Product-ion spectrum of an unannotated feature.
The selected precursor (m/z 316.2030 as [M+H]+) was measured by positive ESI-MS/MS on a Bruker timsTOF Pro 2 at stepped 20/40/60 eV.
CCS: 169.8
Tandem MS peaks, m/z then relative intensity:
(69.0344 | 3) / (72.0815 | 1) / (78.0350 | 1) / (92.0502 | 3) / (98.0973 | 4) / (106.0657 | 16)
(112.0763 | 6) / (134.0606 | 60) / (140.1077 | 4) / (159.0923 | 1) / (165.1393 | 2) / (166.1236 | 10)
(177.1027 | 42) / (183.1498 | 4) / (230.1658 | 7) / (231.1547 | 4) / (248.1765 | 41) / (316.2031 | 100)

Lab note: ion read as [M+H]+, so M = 316.2030 - 1.0073 = 315.1957 Da.
Even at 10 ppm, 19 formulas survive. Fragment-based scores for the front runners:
C9H27FN7O2P +3.0 ppm, 54%
C18H25N3O2 +3.3 ppm, 98%
C13H26ClN7 +6.0 ppm, 82%
C13H23F2N7 -8.2 ppm, 38%
C11H22FN9O +8.2 ppm, 98%
Result: C18H25N3O2 (+3.3 ppm, RDBE 8). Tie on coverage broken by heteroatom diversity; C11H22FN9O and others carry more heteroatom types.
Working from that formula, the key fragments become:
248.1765 C14H22N3O+, loss of C4H4O
230.1658 C14H20N3+, loss of C4H6O2
177.1027 C10H13N2O+, loss of C8H13NO
166.1236 C10H16NO+, loss of C8H10N2O
140.1077 C8H14NO+, loss of C10H12N2O
134.0606 C8H8NO+, loss of C10H18N2O
112.0763 C6H10NO+, loss of C12H16N2O
106.0657 C7H8N+, loss of C11H18N2O2
98.0973 C6H12N+, loss of C12H14N2O2
Annotation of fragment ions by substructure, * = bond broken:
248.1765 *N1CCN(C(=O)CCc2cccnc2)C(C)(C)C1
177.1027 *CCN(*)C(=O)CCc1cccnc1
166.1236 *CCN(CC(*)(C)C)C(=O)C1CC1
140.1077 *N(CC(*)(C)C)C(=O)C1CC1
So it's C1CN(C(=O)C2CC2)CC(C)(C)N1C(=O)CCc1cccnc1, which fits C18H25N3O2.
